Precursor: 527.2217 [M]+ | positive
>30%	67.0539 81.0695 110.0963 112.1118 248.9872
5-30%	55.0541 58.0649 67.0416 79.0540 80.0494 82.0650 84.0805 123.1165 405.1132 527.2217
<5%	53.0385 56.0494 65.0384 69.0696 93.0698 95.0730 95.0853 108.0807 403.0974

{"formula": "C30H37Cl2N2O2+", "fragments": "248.9872 C13H7Cl2O+, 112.1118 C7H14N+, 110.0963 C7H12N+, 81.0695 C6H9+, 67.0539 C5H7+", "class": "Organoheterocyclic compounds > Benzopyrans > 1-benzopyrans", "smiles": "C1(NC(=O)C2c3cc(Cl)ccc3Oc3ccc(Cl)cc32)CC[N+](CC)(CC2=CCCCCCC2)CC1", "instrument": "Orbitrap ID-X, MSn scans merged into one pseudo-MS2", "collision_energy": "stepped or merged NCE 20/30/40/60"}
